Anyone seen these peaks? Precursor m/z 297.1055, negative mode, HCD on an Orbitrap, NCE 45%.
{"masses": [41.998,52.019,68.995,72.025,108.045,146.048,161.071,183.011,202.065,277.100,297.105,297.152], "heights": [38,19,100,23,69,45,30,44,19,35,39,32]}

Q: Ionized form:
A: [M-H]-
Q: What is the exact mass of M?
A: 298.1140
Q: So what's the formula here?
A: C11H17F3N2O4
Q: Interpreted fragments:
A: 277.100 C11H15F2N2O4-, 108.045 C6H6NO-, 72.025 C3H3FN-, 68.995 CF3-, 52.019 C3H2N-, 41.998 CNO-
Q: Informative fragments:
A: 41.998 = cyanate
Q: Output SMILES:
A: COC1(C(=O)O)CCN(C(=O)N(C)CC(F)(F)F)CC1
